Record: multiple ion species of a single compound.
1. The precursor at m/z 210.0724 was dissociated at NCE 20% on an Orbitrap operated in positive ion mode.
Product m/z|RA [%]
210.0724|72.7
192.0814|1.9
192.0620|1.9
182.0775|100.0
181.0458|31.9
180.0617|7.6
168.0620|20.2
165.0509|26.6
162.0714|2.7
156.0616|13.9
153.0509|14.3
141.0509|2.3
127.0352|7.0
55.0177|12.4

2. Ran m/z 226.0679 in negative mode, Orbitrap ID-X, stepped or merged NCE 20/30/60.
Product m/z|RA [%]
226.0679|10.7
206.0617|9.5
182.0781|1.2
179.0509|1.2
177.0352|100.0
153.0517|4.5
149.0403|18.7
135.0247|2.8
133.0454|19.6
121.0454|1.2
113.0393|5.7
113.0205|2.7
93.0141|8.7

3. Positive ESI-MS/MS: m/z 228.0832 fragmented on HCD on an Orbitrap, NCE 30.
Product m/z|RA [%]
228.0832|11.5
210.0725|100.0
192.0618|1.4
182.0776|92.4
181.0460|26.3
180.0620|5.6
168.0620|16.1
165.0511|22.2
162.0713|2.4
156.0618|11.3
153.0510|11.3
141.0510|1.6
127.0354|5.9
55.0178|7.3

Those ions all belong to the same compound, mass 227.0757 from 210.0724 as [M+H-H2O]+; 227.0752 from 226.0679 as [M-H]-; 227.0759 from 228.0832 as [M+H]+.
Question: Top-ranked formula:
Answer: C11H11F2NO2
Question: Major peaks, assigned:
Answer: from the [M+H-H2O]+ precursor, 182.0775 C10H10F2N+, 181.0458 C10H7F2O+, 168.0620 C9H8F2N+, 165.0509 C10H7F2+, 153.0509 C9H7F2+
Question: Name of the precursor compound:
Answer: (3S,4R)-4-(2,4-DIFLUOROPHENYL)PYRROLIDINE-3-CARBOXYLIC ACID
Question: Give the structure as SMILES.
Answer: O=C(O)C1CNCC1c1ccc(F)cc1F
